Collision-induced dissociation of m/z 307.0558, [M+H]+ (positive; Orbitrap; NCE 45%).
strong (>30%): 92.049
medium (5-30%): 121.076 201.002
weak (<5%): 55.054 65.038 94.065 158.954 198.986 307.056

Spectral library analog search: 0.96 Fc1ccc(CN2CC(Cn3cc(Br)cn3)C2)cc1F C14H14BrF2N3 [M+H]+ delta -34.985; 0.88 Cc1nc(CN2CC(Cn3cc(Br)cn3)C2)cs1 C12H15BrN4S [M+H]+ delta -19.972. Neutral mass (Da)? 306.0480. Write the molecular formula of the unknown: C13H15BrN4. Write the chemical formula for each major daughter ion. 201.002 C7H10BrN2+; 121.076 C7H9N2+; 92.049 C6H6N+. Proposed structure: c1ccncc1CN1CC(Cn2cc(Br)cn2)C1.
